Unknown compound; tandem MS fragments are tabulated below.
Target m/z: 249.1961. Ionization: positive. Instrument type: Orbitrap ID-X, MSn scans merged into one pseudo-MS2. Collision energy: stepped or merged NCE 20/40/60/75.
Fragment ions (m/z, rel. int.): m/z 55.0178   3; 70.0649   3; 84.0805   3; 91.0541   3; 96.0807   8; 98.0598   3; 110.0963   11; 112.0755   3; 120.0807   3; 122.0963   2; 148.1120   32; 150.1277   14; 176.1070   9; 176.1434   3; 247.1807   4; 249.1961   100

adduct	[M+H]+
neutral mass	248.1889
precursor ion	C15H25N2O+
fragments	176.1070 C11H14NO+, 150.1277 C10H16N+, 148.1120 C10H14N+, 120.0807 C8H10N+, 112.0755 C6H10NO+, 110.0963 C7H12N+, 96.0807 C6H10N+, 91.0541 C7H7+
diagnostic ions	84.0805 = tetrahydropyridinium (piperidine type)
formula	C15H24N2O
rdbe	5
class	Lupin alkaloids / Matrine alkaloids
np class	Alkaloids > Lysine alkaloids > Quinolizidine alkaloids
groups	lactam; tertiary amine; piperidine
smiles	C12CCCC(=O)N1CC1CCCN3CCCC2C13
main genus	Sophora
